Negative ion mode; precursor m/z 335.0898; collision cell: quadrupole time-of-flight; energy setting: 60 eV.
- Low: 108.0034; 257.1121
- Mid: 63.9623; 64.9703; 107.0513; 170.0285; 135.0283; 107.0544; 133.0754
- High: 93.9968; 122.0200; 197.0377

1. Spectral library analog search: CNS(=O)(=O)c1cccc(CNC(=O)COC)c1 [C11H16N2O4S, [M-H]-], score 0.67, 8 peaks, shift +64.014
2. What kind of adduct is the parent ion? [M-H]-
3. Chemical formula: C16H20N2O2S2
4. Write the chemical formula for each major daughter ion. 197.0377 C8H9N2O2S-; 170.0285 C7H8NO2S-; 135.0283 C8H7S-; 122.0200 C7H6S-; 93.9968 CH4NO2S-; 64.9703 HO2S-; 63.9623 O2S-
5. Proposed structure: CNS(=O)(=O)c1cccc(CNCc2ccc(SC)cc2)c1
